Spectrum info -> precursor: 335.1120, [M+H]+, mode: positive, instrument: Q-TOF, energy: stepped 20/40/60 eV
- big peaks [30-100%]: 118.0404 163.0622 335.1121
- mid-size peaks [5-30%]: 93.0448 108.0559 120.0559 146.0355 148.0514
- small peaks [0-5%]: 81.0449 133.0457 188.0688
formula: C16H13F3N4O
rdbe: 11
smiles: CC(NC(=O)c1ccc2nncn2c1)c1cccc(C(F)(F)F)c1
